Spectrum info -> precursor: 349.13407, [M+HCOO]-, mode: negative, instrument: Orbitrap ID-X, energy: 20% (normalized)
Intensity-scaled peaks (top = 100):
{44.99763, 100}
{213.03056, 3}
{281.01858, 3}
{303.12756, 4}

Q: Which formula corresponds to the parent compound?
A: C15H20N4OS
Q: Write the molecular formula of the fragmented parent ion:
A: C16H21N4O3S-
Q: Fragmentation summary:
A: 303.12756 C15H19N4OS-
Q: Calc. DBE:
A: 8
Q: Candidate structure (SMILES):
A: O=C(NCc1cccs1)N1CCC(Cn2ccnc2)CC1
